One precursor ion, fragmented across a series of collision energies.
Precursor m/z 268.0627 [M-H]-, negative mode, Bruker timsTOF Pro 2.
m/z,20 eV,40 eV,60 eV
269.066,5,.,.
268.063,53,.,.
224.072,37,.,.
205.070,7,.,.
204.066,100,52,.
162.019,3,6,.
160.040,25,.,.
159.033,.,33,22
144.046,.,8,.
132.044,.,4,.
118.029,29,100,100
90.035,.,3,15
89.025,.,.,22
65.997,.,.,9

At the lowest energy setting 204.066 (C11H10NO3-) is the base peak; at the highest, 118.029 (C7H4NO-) is.
Question: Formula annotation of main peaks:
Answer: 224.072 C11H11FNO3-, 204.066 C11H10NO3-, 160.040 C9H6NO2-, 159.033 C9H5NO2-, 118.029 C7H4NO-, 90.035 C6H4N-, 89.025 C3H5O3-
Question: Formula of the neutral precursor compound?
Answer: C12H12FNO5
Question: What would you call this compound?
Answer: 4-(1,4-dioxane-2-amido)-3-fluorobenzoic acid
Question: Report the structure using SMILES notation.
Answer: O=C(O)c1ccc(NC(=O)C2COCCO2)c(F)c1
